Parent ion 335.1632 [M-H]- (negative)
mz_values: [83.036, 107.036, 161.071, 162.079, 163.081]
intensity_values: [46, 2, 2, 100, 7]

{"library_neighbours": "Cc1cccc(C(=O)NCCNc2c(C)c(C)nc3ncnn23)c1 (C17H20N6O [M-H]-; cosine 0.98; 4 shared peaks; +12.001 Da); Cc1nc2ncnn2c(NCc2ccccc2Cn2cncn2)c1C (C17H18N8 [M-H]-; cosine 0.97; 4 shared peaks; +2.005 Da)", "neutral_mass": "336.1699", "formula": "C18H20N6O", "fragments": "162.079 C7H8N5-", "smiles": "N1(Cc2ccccc2)CC(Nc2c(C)c(C)nc3ncnn23)CC1=O", "instrument": "Bruker timsTOF Pro 2", "collision_energy": "40 eV", "ccs": "183.9"}
